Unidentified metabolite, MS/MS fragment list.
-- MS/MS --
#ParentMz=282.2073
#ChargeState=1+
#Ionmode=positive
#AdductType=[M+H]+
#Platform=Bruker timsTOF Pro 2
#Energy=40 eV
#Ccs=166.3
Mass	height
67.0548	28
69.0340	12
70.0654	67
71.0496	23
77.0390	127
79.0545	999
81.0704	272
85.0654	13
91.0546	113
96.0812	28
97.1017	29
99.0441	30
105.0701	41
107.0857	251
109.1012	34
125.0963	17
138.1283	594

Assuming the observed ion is [M+H]+, M is 282.2073 - 1.0073 = 281.2000 Da.
Within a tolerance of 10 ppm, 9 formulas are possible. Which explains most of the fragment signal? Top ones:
C9H27N7OS +0.9 ppm, 5%
C16H27NO3 +3.3 ppm, 100%
C14H24FN5 -5.5 ppm, 96%
C14H24FN5 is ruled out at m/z 99.0441, a fragment that C16H27NO3 explains as C5H7O2+.
Assigned: C16H27NO3; ppm error +3.3; rings + double bonds 4.
Main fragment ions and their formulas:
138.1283 C9H16N+, loss of C7H12O3
107.0857 C8H11+, loss of C8H17NO3
91.0546 C7H7+, loss of C9H21NO3
81.0704 C6H9+, loss of C10H19NO3
79.0545 C6H7+, loss of C10H21NO3
77.0390 C6H5+, loss of C10H23NO3
70.0654 C4H8N+, loss of C12H20O3
Formula C16H27NO3 - structure CCOC1CC(N(C)C(=O)C2CCOC2)C12CCCC2.
